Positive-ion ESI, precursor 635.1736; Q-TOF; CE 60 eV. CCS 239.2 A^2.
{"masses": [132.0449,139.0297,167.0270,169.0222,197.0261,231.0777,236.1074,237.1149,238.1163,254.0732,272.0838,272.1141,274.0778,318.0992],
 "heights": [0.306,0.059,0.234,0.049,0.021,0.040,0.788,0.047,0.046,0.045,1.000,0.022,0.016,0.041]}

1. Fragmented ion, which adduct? [2M+H]+
2. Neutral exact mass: 317.0819
3. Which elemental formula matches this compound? C17H16ClNO3
4. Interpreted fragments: 272.0838 C16H15ClNO+; 254.0732 C16H13ClN+; 236.1074 C16H14NO+; 167.0270 C9H8ClO+; 132.0449 C8H6NO+
5. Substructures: carboxylic acid; amide; benzene ring; aryl chloride
6. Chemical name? 2-[3-(2-chloro-4,5-dimethylbenzamido)phenyl]acetic acid
7. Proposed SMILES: Cc1cc(Cl)c(C(=O)Nc2cccc(CC(=O)O)c2)cc1C
